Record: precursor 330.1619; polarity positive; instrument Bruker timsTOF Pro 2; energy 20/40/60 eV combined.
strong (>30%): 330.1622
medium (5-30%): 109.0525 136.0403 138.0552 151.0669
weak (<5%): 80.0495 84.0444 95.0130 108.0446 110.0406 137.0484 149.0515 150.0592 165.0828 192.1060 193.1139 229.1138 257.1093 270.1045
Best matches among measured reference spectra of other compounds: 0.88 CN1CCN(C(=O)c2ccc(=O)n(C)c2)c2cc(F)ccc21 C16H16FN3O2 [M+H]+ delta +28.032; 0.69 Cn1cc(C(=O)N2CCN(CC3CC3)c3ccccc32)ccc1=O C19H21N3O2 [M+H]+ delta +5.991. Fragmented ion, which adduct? [M+H]+. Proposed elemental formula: C18H20FN3O2. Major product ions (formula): 165.0828 C9H10FN2+, 151.0669 C8H8FN2+, 138.0552 C7H8NO2+, 136.0403 C7H6NO2+, 109.0525 C6H7NO+. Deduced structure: O=C(c1ccc(=O)n(C)c1)N1CCN(CCC)c2ccc(F)cc21.
